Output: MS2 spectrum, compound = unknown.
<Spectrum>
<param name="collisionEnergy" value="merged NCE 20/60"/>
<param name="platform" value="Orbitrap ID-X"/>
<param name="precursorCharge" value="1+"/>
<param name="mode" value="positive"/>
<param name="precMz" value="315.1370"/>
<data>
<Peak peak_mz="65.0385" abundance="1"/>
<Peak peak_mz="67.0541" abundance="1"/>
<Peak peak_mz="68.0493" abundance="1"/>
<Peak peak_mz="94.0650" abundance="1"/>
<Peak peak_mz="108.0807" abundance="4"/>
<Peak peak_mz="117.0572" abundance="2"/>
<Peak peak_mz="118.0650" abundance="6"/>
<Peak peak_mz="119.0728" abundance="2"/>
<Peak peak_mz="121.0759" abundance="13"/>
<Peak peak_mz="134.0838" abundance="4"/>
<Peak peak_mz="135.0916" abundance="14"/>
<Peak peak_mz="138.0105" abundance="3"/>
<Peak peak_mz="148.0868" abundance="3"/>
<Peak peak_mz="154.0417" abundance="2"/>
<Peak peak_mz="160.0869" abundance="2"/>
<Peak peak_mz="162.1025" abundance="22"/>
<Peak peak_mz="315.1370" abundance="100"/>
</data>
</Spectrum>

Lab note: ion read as [M+H]+, so M = 315.1370 - 1.0073 = 314.1297 Da.
The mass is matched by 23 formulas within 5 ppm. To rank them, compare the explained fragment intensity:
C17H19ClN4 -0.3 ppm, 100%
C13H20FN4O2P -3.4 ppm, 100%
C14H20ClFN4O -4.0 ppm, 100%
C12H16F2N6O2 -1.8 ppm, 93%
C15H15FN6O +1.9 ppm, 93%
Tied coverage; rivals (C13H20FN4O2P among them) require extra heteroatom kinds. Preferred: C17H19ClN4, -0.3 ppm, RDBE 10.
Candidate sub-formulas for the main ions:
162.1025 C9H12N3+, loss of C8H8ClN
138.0105 C7H5ClN+, loss of C10H15N3
134.0838 C8H10N2+, loss of C9H10ClN2
121.0759 C7H9N2+, loss of C10H11ClN2
118.0650 C8H8N+, loss of C9H12ClN3
Annotated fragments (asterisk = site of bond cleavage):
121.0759 *c1cc(C2CC2)ncn1
The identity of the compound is Clc1ccccc1N1CCN(c2cc(C3CC3)ncn2)CC1, formula C17H19ClN4.
